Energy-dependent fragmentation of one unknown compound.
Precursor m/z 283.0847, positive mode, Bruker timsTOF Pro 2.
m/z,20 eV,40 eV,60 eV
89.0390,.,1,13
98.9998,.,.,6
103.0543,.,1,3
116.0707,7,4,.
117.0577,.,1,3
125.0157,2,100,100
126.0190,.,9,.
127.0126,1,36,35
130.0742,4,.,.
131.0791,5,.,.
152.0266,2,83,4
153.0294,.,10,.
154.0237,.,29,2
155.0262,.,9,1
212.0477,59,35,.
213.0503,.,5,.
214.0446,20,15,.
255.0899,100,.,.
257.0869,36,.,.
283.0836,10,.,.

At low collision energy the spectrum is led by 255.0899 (C12H16ClN2O2+); at high energy, 125.0157 (C7H6Cl+) takes over.
ADDUCT	[M+H]+
FRAGMENTS	255.0899 C12H16ClN2O2+, 212.0477 C10H11ClNO2+, 152.0266 C8H7ClN+, 125.0157 C7H6Cl+, 89.0390 C7H5+
FORMULA	C13H15ClN2O3
NAME	methyl 2-[2-(2-chlorophenyl)-3-oxopiperazin-1-yl]acetate
SMILES	COC(=O)CN1CCNC(=O)C1c1ccccc1Cl
